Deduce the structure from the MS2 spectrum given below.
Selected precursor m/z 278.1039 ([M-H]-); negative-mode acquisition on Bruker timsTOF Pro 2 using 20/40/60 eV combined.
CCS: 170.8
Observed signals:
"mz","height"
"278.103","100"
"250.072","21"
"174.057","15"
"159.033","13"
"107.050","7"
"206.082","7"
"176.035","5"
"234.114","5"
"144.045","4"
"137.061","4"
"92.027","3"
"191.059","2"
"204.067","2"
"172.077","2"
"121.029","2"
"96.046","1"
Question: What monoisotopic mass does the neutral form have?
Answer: 279.1107
Question: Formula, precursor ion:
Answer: C14H16NO5-
Question: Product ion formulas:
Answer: 250.072 C12H12NO5-, 234.114 C13H16NO3-, 206.082 C11H12NO3-, 176.035 C9H6NO3-, 174.057 C10H8NO2-, 159.033 C9H5NO2-, 144.045 C9H6NO-, 107.050 C7H7O-
Question: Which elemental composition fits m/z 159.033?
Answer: C9H5NO2-
Question: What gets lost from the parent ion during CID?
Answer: C2H4 (ethylene) to 250.072, CO2 (carbon dioxide) to 234.114
Question: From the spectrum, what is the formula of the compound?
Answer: C14H17NO5
Question: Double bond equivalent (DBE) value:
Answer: 7
Question: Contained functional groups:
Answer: carboxylic acid, amide, methoxy, benzene ring
Question: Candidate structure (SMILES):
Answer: COc1ccc(C(=O)NC2(C(=O)O)CCC2)c(OC)c1
